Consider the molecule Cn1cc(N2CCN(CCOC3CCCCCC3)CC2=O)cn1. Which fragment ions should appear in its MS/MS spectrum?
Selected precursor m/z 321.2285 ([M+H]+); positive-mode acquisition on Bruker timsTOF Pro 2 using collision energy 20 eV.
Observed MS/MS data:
M/Z: 88.0762,97.1020,124.0878,138.1035,179.1300,197.1407,207.1246,225.1352,293.2343,321.2296
I: 24,47,35,43,93,393,173,1000,106,320
